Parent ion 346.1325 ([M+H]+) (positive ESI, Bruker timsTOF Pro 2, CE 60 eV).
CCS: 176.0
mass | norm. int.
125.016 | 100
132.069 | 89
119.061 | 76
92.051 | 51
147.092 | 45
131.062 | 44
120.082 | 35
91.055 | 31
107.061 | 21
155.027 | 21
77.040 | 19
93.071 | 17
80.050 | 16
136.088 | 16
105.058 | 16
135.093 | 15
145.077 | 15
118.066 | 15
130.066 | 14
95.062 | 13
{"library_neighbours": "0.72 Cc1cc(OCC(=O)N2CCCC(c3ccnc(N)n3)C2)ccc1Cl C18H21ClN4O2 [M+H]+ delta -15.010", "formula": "C18H20ClN3O2", "diagnostic_ions": "125.016 = chlorobenzyl; 91.055 = benzyl/tropylium; 77.040 = phenyl", "smiles": "COc1ccc(Cl)cc1CC(=O)N1CCc2nc[nH]c2C12CCC2"}
